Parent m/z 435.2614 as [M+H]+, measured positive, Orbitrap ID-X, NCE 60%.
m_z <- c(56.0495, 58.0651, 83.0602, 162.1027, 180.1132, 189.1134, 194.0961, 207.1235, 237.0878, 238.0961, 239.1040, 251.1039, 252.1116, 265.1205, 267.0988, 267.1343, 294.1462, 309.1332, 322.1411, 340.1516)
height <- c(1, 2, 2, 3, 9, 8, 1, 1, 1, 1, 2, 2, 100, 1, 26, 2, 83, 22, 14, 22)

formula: C23H30N8O
name: Ribociclib
smiles: CN(C)C(=O)c1cc2cnc(Nc3ccc(N4CCNCC4)cn3)nc2n1C1CCCC1
